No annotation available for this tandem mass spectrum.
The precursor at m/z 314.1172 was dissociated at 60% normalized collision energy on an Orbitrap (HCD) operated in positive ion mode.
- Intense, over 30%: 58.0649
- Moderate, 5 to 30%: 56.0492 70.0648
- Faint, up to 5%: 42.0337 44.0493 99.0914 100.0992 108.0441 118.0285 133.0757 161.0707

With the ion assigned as [M+H]+, the free molecule has mass 314.1172 - 1.0073 = 313.1099.
Of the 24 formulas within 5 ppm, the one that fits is C13H19N3O4S (+0.9 ppm, RDBE 6).
Can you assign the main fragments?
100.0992 C5H12N2+, loss of C8H8NO4S
99.0914 C5H11N2+, loss of C8H9NO4S
70.0648 C4H8N+, loss of C9H12N2O4S
58.0649 C3H8N+, loss of C10H12N2O4S
56.0492 C3H6N+, loss of C10H14N2O4S
Best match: COC(=O)c1ccc(S(=O)(=O)N2CCN(C)CC2)nc1C [C13H19N3O4S]
